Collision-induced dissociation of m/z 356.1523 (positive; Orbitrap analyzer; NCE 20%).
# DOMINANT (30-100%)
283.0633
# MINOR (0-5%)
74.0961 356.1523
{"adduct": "[M+H]+", "formula": "C20H22ClN3O", "smiles": "C(C)N(CC)Cc1cc(Nc2ccnc3cc(Cl)ccc23)ccc1O", "name": "amodiaquine"}
